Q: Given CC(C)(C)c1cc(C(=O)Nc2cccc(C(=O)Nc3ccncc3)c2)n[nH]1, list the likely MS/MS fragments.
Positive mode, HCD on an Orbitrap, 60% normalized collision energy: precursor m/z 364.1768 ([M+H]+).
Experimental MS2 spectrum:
# Large [>30%]
169.097 96.044 186.066 57.070
# Medium [5-30%]
151.087 270.124 120.044 242.129
